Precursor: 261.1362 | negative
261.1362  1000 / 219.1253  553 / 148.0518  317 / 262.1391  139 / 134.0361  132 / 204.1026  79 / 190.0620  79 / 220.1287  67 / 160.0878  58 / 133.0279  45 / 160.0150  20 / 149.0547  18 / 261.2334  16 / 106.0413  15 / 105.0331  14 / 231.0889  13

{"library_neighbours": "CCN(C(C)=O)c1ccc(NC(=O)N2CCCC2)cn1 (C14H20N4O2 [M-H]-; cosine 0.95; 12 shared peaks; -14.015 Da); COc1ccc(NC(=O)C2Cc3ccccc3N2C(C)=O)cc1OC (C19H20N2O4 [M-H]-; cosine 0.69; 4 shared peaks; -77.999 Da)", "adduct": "[M-H]-", "candidate_formulas": "C13H18N4O2 (+1.9 ppm), C10H19FN4O3 (-2.5 ppm), C13H26OS2 (+3.7 ppm); 8 CHNOPSFCl formulas within 10 ppm", "formula": "C13H18N4O2", "fragments": "219.1253 C11H15N4O-, 190.0620 C9H8N3O2-, 160.0878 C9H10N3-, 148.0518 C7H6N3O-, 134.0361 C6H4N3O-", "name": "N-[6-(N-methylacetamido)pyridin-3-yl]pyrrolidine-1-carboxamide", "smiles": "CC(=O)N(C)c1ccc(NC(=O)N2CCCC2)cn1", "instrument": "Bruker timsTOF Pro 2", "collision_energy": "stepped 20/40/60 eV", "ccs": "168.6"}
